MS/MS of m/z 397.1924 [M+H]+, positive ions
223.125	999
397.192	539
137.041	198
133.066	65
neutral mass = 396.1849
formula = C23H25FN2O3
fragments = 223.125 C12H16FN2O+; 137.041 C8H6FO+
groups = amide; benzene ring; piperazine; aryl fluoride
smiles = Cc1ccc(C(=O)N2CCN(C(=O)CC3CCOc4ccccc43)CC2)cc1F
instrument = Bruker timsTOF Pro 2
collision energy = 20 eV
ccs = 194.8
